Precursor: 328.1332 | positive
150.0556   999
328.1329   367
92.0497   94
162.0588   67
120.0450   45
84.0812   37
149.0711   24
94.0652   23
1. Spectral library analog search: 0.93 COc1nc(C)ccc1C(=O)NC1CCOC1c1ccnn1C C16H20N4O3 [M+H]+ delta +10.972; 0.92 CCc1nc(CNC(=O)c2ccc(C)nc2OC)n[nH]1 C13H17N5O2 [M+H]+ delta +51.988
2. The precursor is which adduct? [M+H]+
3. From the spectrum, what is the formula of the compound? C14H21N3O4S
4. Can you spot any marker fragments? 84.0812 = tetrahydropyridinium (piperidine type)
5. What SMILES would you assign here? Cc1ccc(C(=O)NC2CCCN(S(C)(=O)=O)C2)c(=O)n1C
6. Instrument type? Bruker timsTOF Pro 2
7. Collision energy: stepped 20/40/60 eV
8. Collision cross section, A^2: 172.3
